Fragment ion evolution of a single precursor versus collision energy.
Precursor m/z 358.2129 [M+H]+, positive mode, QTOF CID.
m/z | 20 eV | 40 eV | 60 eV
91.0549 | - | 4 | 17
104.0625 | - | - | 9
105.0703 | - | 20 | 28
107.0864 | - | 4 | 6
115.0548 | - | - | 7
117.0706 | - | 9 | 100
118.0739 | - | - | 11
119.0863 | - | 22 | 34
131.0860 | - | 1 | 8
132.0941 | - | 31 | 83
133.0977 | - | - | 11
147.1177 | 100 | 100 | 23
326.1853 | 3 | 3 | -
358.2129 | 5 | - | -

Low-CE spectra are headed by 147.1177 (C11H15+); high-CE spectra are headed by 117.0706 (C9H9+).
FRAGMENTS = 147.1177 C11H15+, 132.0941 C10H12+, 119.0863 C9H11+, 117.0706 C9H9+, 105.0703 C8H9+, 91.0549 C7H7+
FORMULA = C20H27N3O3
SMILES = COCCn1nc(C(=O)N(C)Cc2ccc(C(C)(C)C)cc2)ccc1=O
